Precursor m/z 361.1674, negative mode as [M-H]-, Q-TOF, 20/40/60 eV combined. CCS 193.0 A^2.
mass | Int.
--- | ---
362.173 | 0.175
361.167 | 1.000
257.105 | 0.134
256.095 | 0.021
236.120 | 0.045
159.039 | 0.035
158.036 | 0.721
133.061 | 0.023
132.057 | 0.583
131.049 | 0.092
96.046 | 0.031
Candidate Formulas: C21H22N4O2 (+1.1 ppm), C14H28F2O8 (-1.5 ppm), C11H29ClFN6O2P (-4.3 ppm), C16H22F4N4O (+4.7 ppm), C12H29Cl2FN6O (-4.7 ppm); 66 CHNOPSFCl formulas within 10 ppm
Formula: C21H22N4O2
Fragments: 257.105 C13H13N4O2-, 158.036 C8H4N3O-, 132.057 C7H6N3-
Smiles: CC(c1ccccc1)n1c(NC(=O)C2CCCC(=O)N2)nc2ccccc21
